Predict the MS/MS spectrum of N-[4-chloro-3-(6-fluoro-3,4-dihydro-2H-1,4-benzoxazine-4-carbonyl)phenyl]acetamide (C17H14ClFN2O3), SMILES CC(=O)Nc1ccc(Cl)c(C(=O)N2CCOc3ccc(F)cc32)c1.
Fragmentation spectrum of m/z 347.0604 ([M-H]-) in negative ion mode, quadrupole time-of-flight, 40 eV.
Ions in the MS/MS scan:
m/e, Relative intensity
126.010, 116
152.015, 179
152.052, 143
158.049, 155
167.014, 1000
168.021, 407
218.017, 80
242.052, 104
269.074, 356
305.050, 143
311.083, 82
347.061, 357
